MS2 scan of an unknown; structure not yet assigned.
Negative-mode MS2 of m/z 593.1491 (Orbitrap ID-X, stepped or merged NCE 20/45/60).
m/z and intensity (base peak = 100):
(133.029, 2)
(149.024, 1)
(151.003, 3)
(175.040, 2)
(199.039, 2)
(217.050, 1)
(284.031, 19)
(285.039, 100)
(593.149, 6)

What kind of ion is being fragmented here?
[M-H]-
Exact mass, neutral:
594.1585
Which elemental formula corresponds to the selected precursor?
C27H29O15-
Peak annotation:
285.039 C15H9O6-, 284.031 C15H8O6-, 151.003 C7H3O4-
Propose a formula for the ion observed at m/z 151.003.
C7H3O4-
If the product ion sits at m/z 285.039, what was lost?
C12H20O9
Substructure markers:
151.003 = flavonoid A-ring RDA ion (1,3A-)
Based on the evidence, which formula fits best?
C27H30O15
Double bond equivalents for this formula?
13
Any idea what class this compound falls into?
Flavonoid glycosides
Biosynthetic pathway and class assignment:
Shikimates and Phenylpropanoids > Flavonoids
Functional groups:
phenol, alcohol, glycoside, benzene ring
Give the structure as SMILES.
CC1OC(OCC2OC(Oc3cc(O)c4c(=O)cc(-c5ccc(O)c(O)c5)oc4c3)C(O)C(O)C2O)C(O)C(O)C1O
What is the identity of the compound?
Luteolin 7-rutinoside
